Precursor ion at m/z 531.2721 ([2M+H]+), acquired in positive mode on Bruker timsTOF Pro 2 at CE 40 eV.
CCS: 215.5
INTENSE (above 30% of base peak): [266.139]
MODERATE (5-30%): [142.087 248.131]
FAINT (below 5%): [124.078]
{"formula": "C14H19NO4", "smiles": "O=C(O)C1CC2CCC1N2C(=O)C1CC2CCC1O2"}
